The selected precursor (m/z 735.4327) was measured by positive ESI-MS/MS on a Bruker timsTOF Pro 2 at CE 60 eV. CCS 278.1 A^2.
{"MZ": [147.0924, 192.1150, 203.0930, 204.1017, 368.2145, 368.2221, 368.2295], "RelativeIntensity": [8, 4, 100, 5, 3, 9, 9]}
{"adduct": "[2M+H]+", "formula": "C19H25N7O", "fragments": "368.2221 C19H26N7O+; 203.0930 C10H11N4O+; 147.0924 C9H11N2+", "name": "1-ethyl-1'-methyl-4-[4-(3-methyl-1H-pyrazol-4-yl)piperidine-1-carbonyl]-1H,1'H-3,4'-bipyrazole", "smiles": "CCn1cc(C(=O)N2CCC(c3c[nH]nc3C)CC2)c(-c2cnn(C)c2)n1"}
